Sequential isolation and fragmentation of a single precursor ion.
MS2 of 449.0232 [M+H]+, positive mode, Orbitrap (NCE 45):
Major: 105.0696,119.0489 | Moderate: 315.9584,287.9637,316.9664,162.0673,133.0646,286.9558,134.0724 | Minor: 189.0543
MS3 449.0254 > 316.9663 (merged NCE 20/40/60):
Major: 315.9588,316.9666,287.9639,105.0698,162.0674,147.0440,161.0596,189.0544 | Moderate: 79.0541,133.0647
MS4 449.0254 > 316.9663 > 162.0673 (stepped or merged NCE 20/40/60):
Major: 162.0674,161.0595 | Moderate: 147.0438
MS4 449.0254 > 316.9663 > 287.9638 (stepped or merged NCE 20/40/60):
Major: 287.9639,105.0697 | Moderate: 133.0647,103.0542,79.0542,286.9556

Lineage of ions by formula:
C20H18IO4+ -(C9H8O)-> C11H10IO3+ -(CIO)-> C10H10O2+
C20H18IO4+ -(C9H8O)-> C11H10IO3+ -(CHO)-> C10H9IO2+
FORMULA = C20H17IO4
SMILES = Cc1ccc(C(=O)COc2ccc3c(C)c(C)c(=O)oc3c2I)cc1
